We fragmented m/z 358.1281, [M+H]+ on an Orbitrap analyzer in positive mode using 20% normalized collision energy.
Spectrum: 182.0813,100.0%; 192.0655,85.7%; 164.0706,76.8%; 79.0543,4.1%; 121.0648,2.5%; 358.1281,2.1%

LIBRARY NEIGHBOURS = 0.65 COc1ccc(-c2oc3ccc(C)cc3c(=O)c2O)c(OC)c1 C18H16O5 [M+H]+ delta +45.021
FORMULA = C19H19NO6
FRAGMENTS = 192.0655 C10H10NO3+, 182.0813 C9H12NO3+, 164.0706 C9H10NO2+
RDBE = 11
SMILES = COc1ccc(C(=O)COC(=O)CN2C(=O)C3CC=CCC3C2=O)cc1
